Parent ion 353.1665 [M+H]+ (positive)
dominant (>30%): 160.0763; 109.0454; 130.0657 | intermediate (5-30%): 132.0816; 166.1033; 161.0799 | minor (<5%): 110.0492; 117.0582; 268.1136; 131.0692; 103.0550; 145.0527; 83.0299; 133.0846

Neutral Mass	352.1587
Formula	C21H21FN2O2
Smiles	c1ccc(OC)c2c(CC(=O)N(Cc3ccccc3F)C3CC3)c[nH]c12
Name	N-cyclopropyl-N-[(2-fluorophenyl)methyl]-2-(4-methoxy-1H-indol-3-yl)acetamide
Instrument	Bruker timsTOF Pro 2
Collision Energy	40 eV
Ccs	178.0
